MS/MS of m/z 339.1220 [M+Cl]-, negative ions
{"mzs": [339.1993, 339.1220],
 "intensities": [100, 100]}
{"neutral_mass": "304.1535", "formula": "C15H20N4O3", "rdbe": "8", "instrument": "Orbitrap ID-X", "collision_energy": "15% (normalized)"}
